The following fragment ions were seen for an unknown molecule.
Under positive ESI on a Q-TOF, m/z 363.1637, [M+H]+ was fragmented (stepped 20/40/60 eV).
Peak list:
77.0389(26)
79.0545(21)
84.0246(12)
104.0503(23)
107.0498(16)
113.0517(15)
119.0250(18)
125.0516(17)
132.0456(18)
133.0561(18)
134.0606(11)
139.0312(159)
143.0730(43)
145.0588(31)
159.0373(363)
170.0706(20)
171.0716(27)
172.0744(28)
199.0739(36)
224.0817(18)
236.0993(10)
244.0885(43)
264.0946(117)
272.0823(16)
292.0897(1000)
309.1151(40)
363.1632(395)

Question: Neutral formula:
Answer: C18H20F2N4O2
Question: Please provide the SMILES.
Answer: Cc1ccc(C(=O)NCC2CC2)cc1NC(=O)c1ccnn1CC(F)F
Question: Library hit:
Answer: N-{5-[(cyclopropylmethyl)carbamoyl]-2-methylphenyl}-1-(2,2-difluoroethyl)-1H-pyrazole-5-carboxamide
